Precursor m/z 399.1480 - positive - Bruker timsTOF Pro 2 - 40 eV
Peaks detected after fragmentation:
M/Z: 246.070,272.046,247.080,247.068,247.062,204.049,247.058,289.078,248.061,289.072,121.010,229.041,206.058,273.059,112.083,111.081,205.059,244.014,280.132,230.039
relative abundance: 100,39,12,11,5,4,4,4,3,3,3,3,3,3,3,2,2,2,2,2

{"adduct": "[M+H-CH3OH]+", "neutral_mass": "430.1675", "fragments": "248.061 C12H12N2O2S+; 246.070 C12H12N3OS+", "formula": "C21H26N4O4S", "rdbe": "11", "smiles": "COC1(C(C)NC(=O)Nc2nc(-c3ccc4c(c3)CCC(=O)N4)cs2)CCOCC1"}
